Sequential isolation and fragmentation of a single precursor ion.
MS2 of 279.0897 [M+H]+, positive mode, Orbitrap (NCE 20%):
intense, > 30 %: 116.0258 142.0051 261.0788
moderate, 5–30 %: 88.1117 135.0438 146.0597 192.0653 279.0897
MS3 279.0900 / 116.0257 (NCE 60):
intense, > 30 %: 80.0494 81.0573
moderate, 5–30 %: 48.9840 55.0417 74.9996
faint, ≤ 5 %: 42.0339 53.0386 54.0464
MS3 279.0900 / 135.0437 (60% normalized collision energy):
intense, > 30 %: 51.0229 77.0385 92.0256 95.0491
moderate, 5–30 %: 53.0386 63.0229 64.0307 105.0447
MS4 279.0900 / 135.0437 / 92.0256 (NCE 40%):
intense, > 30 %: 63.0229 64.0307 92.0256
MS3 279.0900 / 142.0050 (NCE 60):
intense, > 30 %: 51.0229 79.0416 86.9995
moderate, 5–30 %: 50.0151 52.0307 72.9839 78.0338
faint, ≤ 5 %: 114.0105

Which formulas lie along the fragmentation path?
C14H16ClN2O2+, minus C9H9NO2 gives C5H7ClN+
C14H16ClN2O2+, minus C8H11NO gives C6H5ClNO+
{"formula": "C14H15ClN2O2", "smiles": "Cn1cc(Cl)cc1C(=O)Nc1ccc(CCO)cc1", "name": "4-chloro-N-[4-(2-hydroxyethyl)phenyl]-1-methyl-1H-pyrrole-2-carboxamide"}
